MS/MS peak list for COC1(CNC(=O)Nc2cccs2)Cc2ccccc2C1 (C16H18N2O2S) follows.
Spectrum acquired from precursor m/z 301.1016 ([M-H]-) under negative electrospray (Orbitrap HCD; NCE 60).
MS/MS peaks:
big peaks: 41.9980 [CNO-] 98.0064 [C4H4NS-]. mid-size peaks: 115.0546 [C9H7-] 142.0654 [C10H8N-] 144.0811 [C10H10N-]. small peaks: 96.9984 [C4H3NS-].
